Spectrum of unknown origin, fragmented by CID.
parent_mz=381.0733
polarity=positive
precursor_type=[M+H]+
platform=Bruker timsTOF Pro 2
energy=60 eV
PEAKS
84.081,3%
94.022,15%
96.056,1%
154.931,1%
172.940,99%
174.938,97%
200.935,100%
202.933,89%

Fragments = 200.935 C7H3BrFO+, 172.940 C6H3BrF+, 94.022 C6H3F+
Formula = C16H18BrFN4O
Rdbe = 9
Groups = amide; benzene ring; aryl fluoride; aryl bromide
Smiles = N1(C(=O)c2ccc(F)c(Br)c2)CCn2c(CC(C)C)nnc2C1
